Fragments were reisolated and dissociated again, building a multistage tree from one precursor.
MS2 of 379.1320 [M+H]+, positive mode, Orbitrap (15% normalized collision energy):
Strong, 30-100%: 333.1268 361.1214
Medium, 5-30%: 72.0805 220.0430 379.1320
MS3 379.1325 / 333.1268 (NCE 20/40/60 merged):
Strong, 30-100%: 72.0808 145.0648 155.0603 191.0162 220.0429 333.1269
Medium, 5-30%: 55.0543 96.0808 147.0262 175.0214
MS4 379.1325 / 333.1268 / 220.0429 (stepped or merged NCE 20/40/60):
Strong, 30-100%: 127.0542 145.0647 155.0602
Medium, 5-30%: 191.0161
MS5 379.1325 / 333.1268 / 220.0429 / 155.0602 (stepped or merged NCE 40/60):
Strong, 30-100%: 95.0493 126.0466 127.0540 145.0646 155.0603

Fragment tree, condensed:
C18H23N2O5S+, minus CH2O2 gives C17H21N2O3S+, minus C6H11NO gives C11H10NO2S+
FORMULA	C18H22N2O5S
SMILES	CC(C)(CNC(=O)CCNS(=O)(=O)c1ccc2ccccc2c1)C(=O)O
NAME	2,2-dimethyl-3-[3-(naphthalene-2-sulfonamido)propanamido]propanoic acid
